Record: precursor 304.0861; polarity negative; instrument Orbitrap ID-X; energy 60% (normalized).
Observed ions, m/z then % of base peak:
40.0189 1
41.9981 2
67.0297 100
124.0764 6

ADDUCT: [M-H]-
FORMULA: C15H16ClN3O2
GROUPS: amide, benzene ring, pyrazole, aryl chloride
SMILES: O=C(Nc1cccc(Cl)c1)c1ccnn1C1CCOCC1
